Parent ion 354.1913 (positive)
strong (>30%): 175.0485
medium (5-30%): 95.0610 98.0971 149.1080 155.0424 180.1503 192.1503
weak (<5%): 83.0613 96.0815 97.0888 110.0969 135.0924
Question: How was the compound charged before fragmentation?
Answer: [M+H]+
Question: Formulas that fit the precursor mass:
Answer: C12H28N5O5P (+3.4 ppm), C17H22F3N5 (+3.7 ppm), C14H29ClFN5S (+6.8 ppm), C17H28N3O3P (-7.9 ppm); 32 CHNOPSFCl formulas within 10 ppm
Question: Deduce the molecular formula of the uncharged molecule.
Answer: C17H22F3N5
Question: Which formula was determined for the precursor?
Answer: C17H23F3N5+
Question: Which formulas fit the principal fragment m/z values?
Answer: 175.0485 C7H6F3N2+; 155.0424 C7H5F2N2+; 149.1080 C9H13N2+
Question: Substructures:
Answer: tertiary amine, pyridine, piperidine, pyrazole, trifluoromethyl
Question: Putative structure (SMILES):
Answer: CN1CCCC(CNc2ccnc(C(F)(F)F)c2)C1c1ccnn1C
Question: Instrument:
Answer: Bruker timsTOF Pro 2
Question: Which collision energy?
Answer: 40 eV
